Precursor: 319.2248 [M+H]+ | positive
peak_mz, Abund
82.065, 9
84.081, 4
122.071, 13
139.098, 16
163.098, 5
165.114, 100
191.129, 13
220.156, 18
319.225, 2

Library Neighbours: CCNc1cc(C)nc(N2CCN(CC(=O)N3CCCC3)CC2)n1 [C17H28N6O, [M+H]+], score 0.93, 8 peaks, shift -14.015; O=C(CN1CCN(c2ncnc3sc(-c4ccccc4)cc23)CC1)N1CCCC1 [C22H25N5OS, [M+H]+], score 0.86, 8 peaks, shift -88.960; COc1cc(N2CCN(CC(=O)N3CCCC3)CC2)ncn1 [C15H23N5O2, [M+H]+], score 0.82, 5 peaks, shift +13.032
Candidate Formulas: C13H27FN6O2 (-1.3 ppm), C18H29F3O (+1.5 ppm), C16H26N6O (+2.2 ppm), C14H31N4O2P (-3.0 ppm), C16H34N2S2 (+3.7 ppm); 6 CHNOPSFCl formulas within 5 ppm
Formula: C16H26N6O
Fragments: 220.156 C11H18N5+; 191.129 C10H15N4+; 165.114 C8H13N4+; 163.098 C8H11N4+; 139.098 C6H11N4+; 122.071 C6H8N3+; 84.081 C5H10N+; 82.065 C5H8N+
Smiles: CN(C)c1ccc(N2CCN(CC(=O)N3CCCC3)CC2)nn1
Instrument: Orbitrap ID-X
Collision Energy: 45% (normalized)
